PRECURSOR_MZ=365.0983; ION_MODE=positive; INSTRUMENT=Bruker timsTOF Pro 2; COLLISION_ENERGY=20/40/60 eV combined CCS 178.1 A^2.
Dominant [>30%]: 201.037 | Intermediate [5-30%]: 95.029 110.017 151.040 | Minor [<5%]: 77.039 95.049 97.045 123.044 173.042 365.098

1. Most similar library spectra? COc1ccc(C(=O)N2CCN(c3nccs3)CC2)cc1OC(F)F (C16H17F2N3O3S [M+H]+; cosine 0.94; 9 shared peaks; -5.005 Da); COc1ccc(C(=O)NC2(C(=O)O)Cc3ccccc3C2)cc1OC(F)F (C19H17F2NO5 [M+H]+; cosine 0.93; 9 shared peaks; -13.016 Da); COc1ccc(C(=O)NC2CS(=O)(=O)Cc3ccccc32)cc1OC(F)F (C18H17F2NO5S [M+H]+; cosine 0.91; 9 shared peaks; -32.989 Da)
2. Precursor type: [M+H]+
3. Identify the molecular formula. C14H18F2N2O5S
4. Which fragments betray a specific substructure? 77.039 = phenyl
5. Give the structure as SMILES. COc1ccc(C(=O)N2CCN(S(C)(=O)=O)CC2)cc1OC(F)F
